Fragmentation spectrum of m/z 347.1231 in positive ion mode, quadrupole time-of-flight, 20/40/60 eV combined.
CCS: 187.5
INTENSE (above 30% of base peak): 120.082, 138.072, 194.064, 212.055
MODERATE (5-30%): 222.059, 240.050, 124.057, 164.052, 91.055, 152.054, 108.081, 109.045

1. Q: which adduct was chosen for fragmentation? [M+H]+
2. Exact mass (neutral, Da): 346.1151
3. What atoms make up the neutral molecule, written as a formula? C18H19FN2O2S
4. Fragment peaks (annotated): 240.050 C11H11FNO2S+, 222.059 C11H12NO2S+, 212.055 C10H11FNOS+, 138.072 C8H9FN+, 124.057 C7H7FN+
5. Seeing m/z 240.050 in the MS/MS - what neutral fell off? C7H9N
6. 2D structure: Cc1ccc(NC(=O)CSCC(=O)Nc2cc(F)ccc2C)cc1
